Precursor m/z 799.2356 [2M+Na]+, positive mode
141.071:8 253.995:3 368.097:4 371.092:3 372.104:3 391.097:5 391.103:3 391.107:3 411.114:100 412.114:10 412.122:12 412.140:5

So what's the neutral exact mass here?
388.1235
Elemental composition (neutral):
C20H18F2N2O4
What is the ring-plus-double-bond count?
12
Enter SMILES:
N(CCc1ccc(OC)c(OC(F)F)c1)C(=O)c1c[nH]c(=O)c2ccccc12
MS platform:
Bruker timsTOF Pro 2
Which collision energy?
stepped 20/40/60 eV
CCS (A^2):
255.3
